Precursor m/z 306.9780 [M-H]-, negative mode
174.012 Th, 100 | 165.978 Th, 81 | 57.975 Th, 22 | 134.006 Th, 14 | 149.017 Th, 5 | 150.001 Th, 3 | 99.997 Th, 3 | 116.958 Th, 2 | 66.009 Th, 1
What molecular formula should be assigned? C11H8N4OS3. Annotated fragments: 165.978 C7H4NS2-; 134.006 C7H4NS-; 57.975 CNS-. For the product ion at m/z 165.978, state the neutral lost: C4H3N3OS. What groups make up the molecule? amide; thioether; benzene ring; thiazole. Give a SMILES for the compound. O=C(CSc1nc2ccccc2s1)Nc1nncs1. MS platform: Orbitrap ID-X. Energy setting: NCE 60%.
